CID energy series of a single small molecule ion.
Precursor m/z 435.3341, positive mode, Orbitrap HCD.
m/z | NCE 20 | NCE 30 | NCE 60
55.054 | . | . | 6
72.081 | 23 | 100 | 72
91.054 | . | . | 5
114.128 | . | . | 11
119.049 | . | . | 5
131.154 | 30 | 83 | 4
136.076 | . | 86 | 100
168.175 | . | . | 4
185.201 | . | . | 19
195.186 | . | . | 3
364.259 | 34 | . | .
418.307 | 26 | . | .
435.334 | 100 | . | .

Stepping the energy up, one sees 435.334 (C24H43N4O3+) lose its lead to 136.076 (C8H10NO+).
Ion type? [M+H]+. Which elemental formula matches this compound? C24H42N4O3. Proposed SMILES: CCCC(=O)NC(Cc1ccc(O)cc1)C(=O)NCCCCCCCNCCCCN. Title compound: Philanthotoxin-74.
